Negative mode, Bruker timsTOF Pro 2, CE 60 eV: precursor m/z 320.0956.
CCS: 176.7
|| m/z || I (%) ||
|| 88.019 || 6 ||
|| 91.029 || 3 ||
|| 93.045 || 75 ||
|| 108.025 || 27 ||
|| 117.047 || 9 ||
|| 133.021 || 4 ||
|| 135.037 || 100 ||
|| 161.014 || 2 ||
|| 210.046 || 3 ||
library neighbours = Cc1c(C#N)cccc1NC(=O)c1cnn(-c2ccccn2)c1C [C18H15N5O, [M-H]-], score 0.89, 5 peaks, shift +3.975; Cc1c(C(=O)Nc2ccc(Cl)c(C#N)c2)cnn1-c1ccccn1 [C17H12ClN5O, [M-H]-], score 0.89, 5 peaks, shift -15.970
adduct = [M-H]-
candidate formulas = C9H14ClF2N9 (0.0 ppm), C17H12FN5O (+0.9 ppm), C9H13F6N5O (+1.4 ppm), C16H19NO4S (-1.9 ppm), C17H15N5S (-6.0 ppm); 52 CHNOPSFCl formulas within 10 ppm
formula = C17H12FN5O
groups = amide; nitrile; benzene ring; pyridine; pyrazole; aryl fluoride
smiles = Cc1c(C(=O)Nc2ccc(F)c(C#N)c2)cnn1-c1ccccn1
